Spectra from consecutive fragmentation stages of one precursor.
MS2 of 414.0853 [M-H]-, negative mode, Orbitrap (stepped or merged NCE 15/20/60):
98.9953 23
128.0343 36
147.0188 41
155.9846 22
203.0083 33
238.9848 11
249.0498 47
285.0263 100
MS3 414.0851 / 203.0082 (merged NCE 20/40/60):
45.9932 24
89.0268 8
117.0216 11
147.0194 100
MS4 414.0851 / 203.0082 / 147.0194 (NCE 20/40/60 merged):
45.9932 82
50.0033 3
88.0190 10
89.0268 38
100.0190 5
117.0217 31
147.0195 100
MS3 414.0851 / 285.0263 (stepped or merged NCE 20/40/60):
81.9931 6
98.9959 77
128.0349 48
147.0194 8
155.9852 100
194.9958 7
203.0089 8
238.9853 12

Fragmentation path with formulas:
C20H17ClN3O5-, minus C11H14ClNO gives C9H3N2O4-, minus C2O2 gives C7H3N2O2-
C20H17ClN3O5-, minus C9H7N gives C11H10ClN2O5-
{"formula": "C20H18ClN3O5", "class": "Benzoic acids and derivatives", "smiles": "CCOC(=O)C(Cc1c[nH]c2ccccc12)NC(=O)c1ccc([N+](=O)[O-])cc1Cl"}
